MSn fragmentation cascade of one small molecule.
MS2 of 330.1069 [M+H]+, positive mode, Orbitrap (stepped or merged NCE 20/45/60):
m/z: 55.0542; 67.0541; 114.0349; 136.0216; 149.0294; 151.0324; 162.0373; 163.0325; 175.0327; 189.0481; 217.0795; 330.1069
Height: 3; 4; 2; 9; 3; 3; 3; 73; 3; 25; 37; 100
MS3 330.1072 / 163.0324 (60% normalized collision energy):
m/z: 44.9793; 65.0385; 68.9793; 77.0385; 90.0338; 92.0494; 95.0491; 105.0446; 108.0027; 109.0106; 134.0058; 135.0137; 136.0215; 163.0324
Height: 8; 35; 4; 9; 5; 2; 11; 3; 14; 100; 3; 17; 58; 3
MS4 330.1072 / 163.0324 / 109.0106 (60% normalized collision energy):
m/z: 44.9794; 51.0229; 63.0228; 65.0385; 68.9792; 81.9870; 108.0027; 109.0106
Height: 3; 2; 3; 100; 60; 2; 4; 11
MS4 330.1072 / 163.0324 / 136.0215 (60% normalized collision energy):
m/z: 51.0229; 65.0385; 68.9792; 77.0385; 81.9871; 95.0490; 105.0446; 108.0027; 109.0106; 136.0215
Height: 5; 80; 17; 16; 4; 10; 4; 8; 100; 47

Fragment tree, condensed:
C17H17FN3OS+, minus C9H10FNO gives C8H7N2S+, minus C2H2N2 gives C6H5S+
C17H17FN3OS+, minus C9H10FNO gives C8H7N2S+, minus CHN gives C7H6NS+
Question: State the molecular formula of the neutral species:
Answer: C17H16FN3OS
Question: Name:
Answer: 2-(3-{[(5-fluoropyridin-2-yl)oxy]methyl}pyrrolidin-1-yl)-1,3-benzothiazole
Question: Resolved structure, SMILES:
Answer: c1(N2CCC(COc3ccc(F)cn3)C2)nc2ccccc2s1
